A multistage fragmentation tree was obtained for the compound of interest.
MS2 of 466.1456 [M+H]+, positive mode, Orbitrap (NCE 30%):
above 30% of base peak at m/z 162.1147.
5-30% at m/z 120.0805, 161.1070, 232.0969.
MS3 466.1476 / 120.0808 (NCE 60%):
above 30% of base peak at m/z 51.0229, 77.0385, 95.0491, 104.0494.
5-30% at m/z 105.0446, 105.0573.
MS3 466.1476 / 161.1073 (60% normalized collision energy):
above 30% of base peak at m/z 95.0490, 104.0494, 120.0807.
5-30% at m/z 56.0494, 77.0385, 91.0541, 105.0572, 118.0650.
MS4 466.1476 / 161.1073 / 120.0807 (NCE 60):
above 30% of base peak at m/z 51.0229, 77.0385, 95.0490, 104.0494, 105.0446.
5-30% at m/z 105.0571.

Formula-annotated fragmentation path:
C21H28N3O5S2+, minus C13H18N2O5S2 gives C8H10N+
C21H28N3O5S2+, minus C11H15NO5S2 gives C10H13N2+, minus C2H3N gives C8H10N+
Question: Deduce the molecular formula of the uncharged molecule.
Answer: C21H27N3O5S2
Question: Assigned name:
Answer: 4-(1,1-dioxido-1,2-thiazinan-2-yl)-2-[(4-phenyl-1-piperazinyl)sulfonyl]phenyl methyl ether
Question: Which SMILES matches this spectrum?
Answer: COc1ccc(N2CCCCS2(=O)=O)cc1S(=O)(=O)N1CCN(c2ccccc2)CC1
